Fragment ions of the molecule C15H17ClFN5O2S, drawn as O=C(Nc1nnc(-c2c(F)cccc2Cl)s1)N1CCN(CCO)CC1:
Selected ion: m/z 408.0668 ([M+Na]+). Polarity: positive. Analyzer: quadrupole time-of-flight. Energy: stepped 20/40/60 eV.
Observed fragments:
153.100 999 C6H14N2NaO+
277.955 116
236.072 59
122.061 56
216.069 56
122.056 51 C5H9NNaO+
120.082 38
173.045 34
177.080 30
216.063 27
222.112 27
173.038 24
327.078 21
